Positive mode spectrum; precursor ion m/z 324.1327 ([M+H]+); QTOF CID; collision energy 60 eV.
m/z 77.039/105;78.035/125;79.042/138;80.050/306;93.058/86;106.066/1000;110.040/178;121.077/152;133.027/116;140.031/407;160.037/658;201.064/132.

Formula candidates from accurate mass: C16H16F3N3O (+2.7 ppm), C19H15F2N3 (+6.3 ppm), C9H13F4N9 (+7.5 ppm), C12H23Cl2N5O (-7.9 ppm); 43 CHNOPSFCl formulas within 10 ppm. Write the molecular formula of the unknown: C16H16F3N3O. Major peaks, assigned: 201.064 C9H8F3N2+, 160.037 C7H5F3N+, 140.031 C7H4F2N+, 106.066 C7H8N+, 93.058 C6H7N+, 79.042 C5H5N+. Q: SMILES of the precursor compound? Cc1nc(C(F)(F)F)ccc1C(=O)N(C)C(C)c1cccnc1.
